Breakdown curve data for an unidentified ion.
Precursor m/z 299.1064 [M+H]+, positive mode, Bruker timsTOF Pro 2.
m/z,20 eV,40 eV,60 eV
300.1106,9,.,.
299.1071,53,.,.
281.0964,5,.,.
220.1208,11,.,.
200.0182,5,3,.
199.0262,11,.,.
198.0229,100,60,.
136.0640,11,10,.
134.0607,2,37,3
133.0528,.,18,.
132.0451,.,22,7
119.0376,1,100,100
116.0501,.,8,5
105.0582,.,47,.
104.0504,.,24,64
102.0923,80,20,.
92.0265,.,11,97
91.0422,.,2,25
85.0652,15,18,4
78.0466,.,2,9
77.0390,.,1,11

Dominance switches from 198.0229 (C8H8NO3S+) to 119.0376 (C7H5NO+) across the collision energy range.
1. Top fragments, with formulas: 220.1208 C12H16N2O2+; 198.0229 C8H8NO3S+; 136.0640 C7H8N2O+; 134.0607 C8H8NO+; 133.0528 C8H7NO+; 132.0451 C8H6NO+; 119.0376 C7H5NO+; 105.0582 C7H7N+
2. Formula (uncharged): C13H18N2O4S
3. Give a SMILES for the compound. CS(=O)(=O)Nc1ccccc1C(=O)NCC1CCCO1
